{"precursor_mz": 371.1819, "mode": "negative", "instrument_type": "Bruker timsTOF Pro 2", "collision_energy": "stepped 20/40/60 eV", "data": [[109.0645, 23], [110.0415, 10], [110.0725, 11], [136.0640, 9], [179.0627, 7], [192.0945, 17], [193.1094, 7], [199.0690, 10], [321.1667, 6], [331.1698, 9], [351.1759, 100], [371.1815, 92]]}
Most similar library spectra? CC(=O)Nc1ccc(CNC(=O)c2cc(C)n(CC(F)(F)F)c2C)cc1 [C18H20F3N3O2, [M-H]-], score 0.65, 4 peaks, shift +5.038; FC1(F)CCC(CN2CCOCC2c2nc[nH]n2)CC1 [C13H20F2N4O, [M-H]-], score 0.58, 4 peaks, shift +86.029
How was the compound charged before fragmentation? [M-H]-
Candidate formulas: C26H25FO (+0.6 ppm), C16H23F3N6O (+1.7 ppm), C21H28N2O2S (+5.4 ppm), C19H30FO4P (+7.0 ppm), C13H27F3N6OS (-7.4 ppm); 70 CHNOPSFCl formulas within 10 ppm
Proposed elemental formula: C16H23F3N6O
What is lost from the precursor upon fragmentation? FH (hydrogen fluoride) to 351.1759
Detected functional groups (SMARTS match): tertiary amine, morpholine, pyrazole, trifluoromethyl
Compound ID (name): 3-[3,5-dimethyl-1-(2,2,2-trifluoroethyl)-1H-pyrazol-4-yl]-4-[(5-ethyl-1H-1,2,4-triazol-3-yl)methyl]morpholine
Compound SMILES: CCc1nc(CN2CCOCC2c2c(C)nn(CC(F)(F)F)c2C)n[nH]1
